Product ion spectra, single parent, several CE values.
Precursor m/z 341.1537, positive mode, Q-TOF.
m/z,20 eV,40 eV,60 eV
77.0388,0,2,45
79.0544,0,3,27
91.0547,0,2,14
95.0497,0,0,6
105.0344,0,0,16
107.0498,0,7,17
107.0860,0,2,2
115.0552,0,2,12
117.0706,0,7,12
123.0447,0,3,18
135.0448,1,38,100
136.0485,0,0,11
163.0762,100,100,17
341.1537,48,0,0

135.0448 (C8H7O2+) becomes the base peak at high energy, while 163.0762 (C10H11O2+) holds that role at low energy.
ADDUCT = [M+H]+
FORMULA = C16H24N2O4S
SMILES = N(Cc1cccc2c1OCCCO2)C1CCCN(S(C)(=O)=O)C1
NAME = N-[(3,4-dihydro-2H-1,5-benzodioxepin-6-yl)methyl]-1-methanesulfonylpiperidin-3-amine
